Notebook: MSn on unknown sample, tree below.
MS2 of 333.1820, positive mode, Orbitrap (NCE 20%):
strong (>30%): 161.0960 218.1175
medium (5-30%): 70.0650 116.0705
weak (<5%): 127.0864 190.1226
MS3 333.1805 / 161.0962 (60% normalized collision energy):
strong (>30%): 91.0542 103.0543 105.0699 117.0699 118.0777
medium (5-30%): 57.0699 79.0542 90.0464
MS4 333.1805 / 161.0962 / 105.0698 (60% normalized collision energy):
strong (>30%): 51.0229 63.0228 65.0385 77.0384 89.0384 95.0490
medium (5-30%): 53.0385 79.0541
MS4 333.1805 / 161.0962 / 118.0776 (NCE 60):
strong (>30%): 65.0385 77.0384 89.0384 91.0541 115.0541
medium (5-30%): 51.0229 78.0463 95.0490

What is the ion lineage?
C18H25N2O4+, minus C7H12N2O3 gives C11H13O+, minus C3H4O gives C8H9+
C18H25N2O4+, minus C7H12N2O3 gives C11H13O+, minus C2H3O gives C9H10+
Which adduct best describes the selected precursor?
[M+H]+
Top-ranked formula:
C18H24N2O4
Deduced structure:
CC(C)(C)c1ccc(C(=O)NCC(=O)NC(C(=O)O)C2CC2)cc1
